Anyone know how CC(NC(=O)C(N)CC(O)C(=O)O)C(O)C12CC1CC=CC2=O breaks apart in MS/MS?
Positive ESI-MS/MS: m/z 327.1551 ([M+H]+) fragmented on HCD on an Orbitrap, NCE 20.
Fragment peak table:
n	m/z	rel. int. [%]
1	107.049	2.6
2	119.086	4.2
3	145.063	2.5
4	146.097	25.5
5	147.081	28.1
6	164.107	58.3
7	165.091	17.6
8	182.118	31.6
9	228.103	2.1
10	246.113	3.4
11	291.135	21.9
12	309.145	100.0
13	310.129	2.2
14	327.155	8.3
